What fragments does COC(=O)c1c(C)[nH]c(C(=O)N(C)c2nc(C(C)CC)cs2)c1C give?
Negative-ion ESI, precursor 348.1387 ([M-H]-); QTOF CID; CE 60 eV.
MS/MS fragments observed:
peak(97.0112, 3)
peak(112.0353, 4)
peak(125.0181, 15)
peak(139.0337, 8)
peak(154.0573, 100)
peak(169.0798, 6)
CCS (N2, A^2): 192.4
